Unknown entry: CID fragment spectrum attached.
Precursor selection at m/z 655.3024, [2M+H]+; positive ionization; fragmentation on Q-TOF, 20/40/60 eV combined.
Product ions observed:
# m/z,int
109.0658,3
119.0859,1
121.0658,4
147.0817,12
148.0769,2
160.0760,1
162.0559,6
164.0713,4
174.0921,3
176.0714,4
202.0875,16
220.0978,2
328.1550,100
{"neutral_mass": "327.1471", "precursor_ion": "C38H43N2O8+", "fragments": "328.1550 C19H22NO4+; 202.0875 C12H12NO2+; 176.0714 C10H10NO2+; 174.0921 C11H12NO+; 164.0713 C9H10NO2+; 162.0559 C9H8NO2+; 147.0817 C10H11O+; 121.0658 C8H9O+", "formula": "C19H21NO4", "rdbe": "10", "groups": "lactam; alcohol; benzene ring", "smiles": "Cc1ccccc1OCC(O)COc1ccc2c(c1)CCC(=O)N2"}
